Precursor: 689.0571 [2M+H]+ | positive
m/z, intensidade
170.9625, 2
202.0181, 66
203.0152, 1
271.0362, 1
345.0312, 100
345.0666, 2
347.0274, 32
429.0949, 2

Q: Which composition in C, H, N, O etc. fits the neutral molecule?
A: C13H13ClN2O5S
Q: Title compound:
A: N-(4-chloro-2-hydroxyphenyl)-2-methyl-5-(methylsulfamoyl)furan-3-carboxamide
Q: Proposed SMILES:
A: CNS(=O)(=O)c1cc(C(=O)Nc2ccc(Cl)cc2O)c(C)o1
Q: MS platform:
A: Bruker timsTOF Pro 2
Q: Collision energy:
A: stepped 20/40/60 eV
Q: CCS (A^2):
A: 291.2
